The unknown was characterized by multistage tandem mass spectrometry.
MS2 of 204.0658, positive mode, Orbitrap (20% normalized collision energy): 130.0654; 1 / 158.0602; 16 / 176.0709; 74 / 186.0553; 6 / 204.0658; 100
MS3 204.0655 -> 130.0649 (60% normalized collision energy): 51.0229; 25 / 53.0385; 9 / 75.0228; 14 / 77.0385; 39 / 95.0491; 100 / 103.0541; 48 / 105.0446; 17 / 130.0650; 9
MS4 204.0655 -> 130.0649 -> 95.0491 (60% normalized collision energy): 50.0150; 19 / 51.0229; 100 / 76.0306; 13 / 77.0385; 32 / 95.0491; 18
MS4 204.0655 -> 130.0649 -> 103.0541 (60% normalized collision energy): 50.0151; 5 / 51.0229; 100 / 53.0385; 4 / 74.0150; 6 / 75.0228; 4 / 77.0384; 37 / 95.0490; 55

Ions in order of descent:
C11H10NO3+ -(C2H2O3)-> C9H8N+ -(CHN)-> C8H7+
Question: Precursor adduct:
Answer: [M+H]+
Question: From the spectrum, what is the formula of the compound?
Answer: C11H9NO3
Question: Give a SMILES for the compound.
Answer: Cc1c(C(=O)O)[nH]c(=O)c2ccccc12
